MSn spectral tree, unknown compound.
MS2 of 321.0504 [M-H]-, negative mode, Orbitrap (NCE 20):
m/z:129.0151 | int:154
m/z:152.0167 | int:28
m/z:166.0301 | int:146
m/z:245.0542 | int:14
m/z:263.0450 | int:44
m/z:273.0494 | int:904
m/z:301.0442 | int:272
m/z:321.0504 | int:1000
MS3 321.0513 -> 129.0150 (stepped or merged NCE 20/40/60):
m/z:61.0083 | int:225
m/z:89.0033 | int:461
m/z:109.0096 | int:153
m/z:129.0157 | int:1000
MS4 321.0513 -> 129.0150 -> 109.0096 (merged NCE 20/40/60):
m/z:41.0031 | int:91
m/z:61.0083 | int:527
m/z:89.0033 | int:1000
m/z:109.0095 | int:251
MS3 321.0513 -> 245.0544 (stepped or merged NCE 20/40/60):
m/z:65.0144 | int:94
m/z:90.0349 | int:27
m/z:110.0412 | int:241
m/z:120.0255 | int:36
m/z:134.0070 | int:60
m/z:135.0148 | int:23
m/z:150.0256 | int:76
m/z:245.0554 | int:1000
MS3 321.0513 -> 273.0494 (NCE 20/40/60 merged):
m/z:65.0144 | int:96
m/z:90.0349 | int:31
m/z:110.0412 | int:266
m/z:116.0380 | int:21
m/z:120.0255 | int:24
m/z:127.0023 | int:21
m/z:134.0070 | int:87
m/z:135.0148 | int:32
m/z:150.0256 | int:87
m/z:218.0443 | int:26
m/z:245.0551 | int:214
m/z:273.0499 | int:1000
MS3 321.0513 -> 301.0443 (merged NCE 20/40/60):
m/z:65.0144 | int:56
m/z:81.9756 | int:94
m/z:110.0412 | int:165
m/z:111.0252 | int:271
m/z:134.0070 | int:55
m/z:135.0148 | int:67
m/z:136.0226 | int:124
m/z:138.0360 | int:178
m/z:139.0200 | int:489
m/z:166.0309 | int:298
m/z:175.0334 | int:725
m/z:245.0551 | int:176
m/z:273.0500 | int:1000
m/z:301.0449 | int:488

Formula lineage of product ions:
C15H11F2N2O2S- -(C2HFO2)-> C13H10FN2S-
C15H11F2N2O2S- -(CHFO)-> C14H10FN2OS-
C15H11F2N2O2S- -(FH)-> C15H10FN2O2S-
1. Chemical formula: C15H12F2N2O2S
2. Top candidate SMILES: C(Oc1ccc(F)cc1F)C(=O)Nc1sc(C)c(C)c1C#N
